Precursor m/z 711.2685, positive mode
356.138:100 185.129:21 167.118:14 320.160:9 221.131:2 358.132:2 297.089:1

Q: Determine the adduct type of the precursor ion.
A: [2M+H]+
Q: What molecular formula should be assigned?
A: C16H22ClN3O4
Q: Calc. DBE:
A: 7
Q: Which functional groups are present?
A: amide, pyrrolidine, aryl chloride
Q: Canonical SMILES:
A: CNC(=O)C12CCOCC1CN(C(=O)CCc1c(C)noc1Cl)C2
Q: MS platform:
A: Bruker timsTOF Pro 2
Q: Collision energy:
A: 40 eV
Q: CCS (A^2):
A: 251.7
